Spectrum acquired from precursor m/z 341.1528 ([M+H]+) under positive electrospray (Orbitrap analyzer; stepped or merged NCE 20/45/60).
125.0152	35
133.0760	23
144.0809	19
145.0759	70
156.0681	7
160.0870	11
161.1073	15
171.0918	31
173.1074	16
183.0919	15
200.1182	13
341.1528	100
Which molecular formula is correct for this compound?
C19H21ClN4
Product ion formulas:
171.0918 C11H11N2+; 145.0759 C9H9N2+; 125.0152 C7H6Cl+
Putative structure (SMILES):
Clc1cccc(CN=C2Nc3ccccc3NC23CCNCC3)c1
So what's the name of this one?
Liproxstatin-1
